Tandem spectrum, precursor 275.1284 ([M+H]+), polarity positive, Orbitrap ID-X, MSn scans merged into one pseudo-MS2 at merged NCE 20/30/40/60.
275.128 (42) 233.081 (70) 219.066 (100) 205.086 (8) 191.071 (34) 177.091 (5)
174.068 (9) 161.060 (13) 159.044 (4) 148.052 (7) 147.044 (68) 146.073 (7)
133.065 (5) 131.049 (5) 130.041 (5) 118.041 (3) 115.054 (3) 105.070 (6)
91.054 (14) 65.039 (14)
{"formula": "C16H18O4", "precursor_ion": "C16H19O4+", "np_class": "Shikimates and Phenylpropanoids > Coumarins", "name": "Rutacultin", "smiles": "C=CC(C)(C)c1cc2cc(OC)c(OC)cc2oc1=O", "main_family": "Rutaceae"}
